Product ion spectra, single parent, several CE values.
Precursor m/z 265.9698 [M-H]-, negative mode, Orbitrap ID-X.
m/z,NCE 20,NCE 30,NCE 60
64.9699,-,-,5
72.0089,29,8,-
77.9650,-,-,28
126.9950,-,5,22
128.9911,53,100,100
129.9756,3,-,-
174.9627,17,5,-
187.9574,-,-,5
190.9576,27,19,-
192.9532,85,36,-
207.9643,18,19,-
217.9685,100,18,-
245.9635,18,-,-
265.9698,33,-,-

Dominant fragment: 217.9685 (C7H5ClNO3S-) at low energy, 128.9911 (C6H3ClF-) at high energy.
{"fragments": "245.9635 C8H5ClNO4S-, 217.9685 C7H5ClNO3S-, 207.9643 C6H4ClFNO2S-, 192.9532 C6H3ClFO2S-, 174.9627 C6H4ClO2S-, 128.9911 C6H3ClF-, 77.9650 NO2S-, 72.0089 C2H2NO2-", "formula": "C8H7ClFNO4S", "smiles": "O=C(O)CNS(=O)(=O)c1cc(Cl)ccc1F", "name": "2-[(5-Chloro-2-fluorophenyl)sulfonylamino]acetic acid"}
